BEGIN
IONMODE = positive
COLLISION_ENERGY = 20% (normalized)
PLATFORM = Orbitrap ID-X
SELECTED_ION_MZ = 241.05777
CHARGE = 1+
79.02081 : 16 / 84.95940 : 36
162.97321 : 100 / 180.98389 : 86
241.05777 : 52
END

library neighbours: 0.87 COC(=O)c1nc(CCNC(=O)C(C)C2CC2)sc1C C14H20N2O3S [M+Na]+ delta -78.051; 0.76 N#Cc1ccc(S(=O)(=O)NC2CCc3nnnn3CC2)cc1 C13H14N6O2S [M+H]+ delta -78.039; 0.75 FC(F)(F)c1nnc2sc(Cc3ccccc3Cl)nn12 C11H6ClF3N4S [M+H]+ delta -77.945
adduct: [M+Na]+
formula: C11H10N2O3
